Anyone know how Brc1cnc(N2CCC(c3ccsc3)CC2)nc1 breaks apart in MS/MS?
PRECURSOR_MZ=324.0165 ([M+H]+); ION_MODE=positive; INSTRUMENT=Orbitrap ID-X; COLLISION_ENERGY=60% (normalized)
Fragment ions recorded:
dominant [> 30 %]: 185.9661, 211.9818
intermediate [5–30 %]: 183.9505, 240.0129
minor [≤ 5 %]: 97.0105, 107.0477, 123.0262, 133.0635, 158.9552, 173.9663, 237.9976
